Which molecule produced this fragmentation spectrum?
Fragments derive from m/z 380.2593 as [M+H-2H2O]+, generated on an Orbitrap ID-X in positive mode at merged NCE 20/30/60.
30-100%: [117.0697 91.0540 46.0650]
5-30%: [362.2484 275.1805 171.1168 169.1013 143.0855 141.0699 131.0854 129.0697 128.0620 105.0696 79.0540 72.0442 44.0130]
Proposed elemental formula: C25H37NO4
Compound: Bimatoprost
Connectivity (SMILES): CCNC(=O)CCCC=CCC1C(O)CC(O)C1C=CC(O)CCc1ccccc1
